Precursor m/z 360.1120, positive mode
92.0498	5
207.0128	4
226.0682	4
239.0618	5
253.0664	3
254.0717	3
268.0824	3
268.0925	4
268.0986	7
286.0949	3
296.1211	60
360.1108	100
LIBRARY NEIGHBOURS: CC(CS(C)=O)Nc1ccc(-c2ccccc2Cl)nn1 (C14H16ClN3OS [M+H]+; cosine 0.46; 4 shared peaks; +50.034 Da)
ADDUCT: [M+Na]+
CANDIDATE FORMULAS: C11H18ClF2N7O (-0.5 ppm), C16H17F2N3O3 (-3.0 ppm), C8H19ClF3N7O2 (-3.9 ppm); 59 CHNOPSFCl formulas within 10 ppm
FORMULA: C16H17F2N3O3
SMILES: COc1cc(C(=O)N2CC(O)CC2c2cc(F)ccc2F)nn1C
INSTRUMENT: Bruker timsTOF Pro 2
COLLISION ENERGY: 20/40/60 eV combined
CCS: 184.9
